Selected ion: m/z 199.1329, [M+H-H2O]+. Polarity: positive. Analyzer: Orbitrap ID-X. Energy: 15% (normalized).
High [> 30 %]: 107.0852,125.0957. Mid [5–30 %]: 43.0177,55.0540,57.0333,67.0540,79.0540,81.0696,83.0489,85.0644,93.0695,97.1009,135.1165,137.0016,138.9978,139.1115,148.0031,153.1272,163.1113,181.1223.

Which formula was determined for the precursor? C11H19O3+
Note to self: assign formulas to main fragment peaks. 125.0957 C8H13O+, 107.0852 C8H11+, 97.1009 C7H13+, 81.0696 C6H9+, 43.0177 C2H3O+
Assigned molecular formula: C11H20O4
Proposed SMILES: C(C(O)CC)C1CCC(C(C)C(=O)O)O1
What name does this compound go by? Homononactinic acid
